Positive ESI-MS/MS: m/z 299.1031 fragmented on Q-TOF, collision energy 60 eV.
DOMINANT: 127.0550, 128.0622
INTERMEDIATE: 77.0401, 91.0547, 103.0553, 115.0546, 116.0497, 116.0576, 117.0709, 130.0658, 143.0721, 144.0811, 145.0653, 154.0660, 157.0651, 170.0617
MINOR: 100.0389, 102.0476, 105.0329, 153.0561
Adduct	[M+H]+
Candidate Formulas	C16H14N2O4 (+1.6 ppm), C11H14F4N2O3 (+5.9 ppm), C9H19FN4O2S2 (+8.3 ppm); 45 CHNOPSFCl formulas within 10 ppm
Formula	C16H14N2O4
Smiles	Cc1cc(OCC(=O)Nc2ccc(O)c3ccccc23)no1
Name	N-(4-hydroxynaphthalen-1-yl)-2-[(5-methyl-1,2-oxazol-3-yl)oxy]acetamide
